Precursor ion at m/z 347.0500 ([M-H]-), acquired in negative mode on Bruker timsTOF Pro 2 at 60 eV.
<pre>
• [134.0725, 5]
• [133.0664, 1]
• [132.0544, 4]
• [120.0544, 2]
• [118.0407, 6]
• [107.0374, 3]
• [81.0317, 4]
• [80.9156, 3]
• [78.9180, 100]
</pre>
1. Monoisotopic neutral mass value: 348.0586
2. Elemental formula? C15H17BrN4O
3. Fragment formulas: 134.0725 C7H8N3-, 118.0407 C6H4N3-, 78.9180 Br-
4. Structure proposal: Cc1ccc(C(=O)N2CCCCC2c2nc[nH]n2)cc1Br
